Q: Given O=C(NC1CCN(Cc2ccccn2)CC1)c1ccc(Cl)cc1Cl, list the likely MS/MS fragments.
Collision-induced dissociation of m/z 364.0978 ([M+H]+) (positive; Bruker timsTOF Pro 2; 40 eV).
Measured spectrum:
TALL at m/z 121.0766 [C7H9N2+]	172.9562 [C7H3Cl2O+]	175.1238 [C11H15N2+].
MEDIUM at m/z 83.0732 [C5H9N+]	92.0496 [C6H6N+]	144.0813 [C10H10N+]	146.0935.
CCS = 186.8
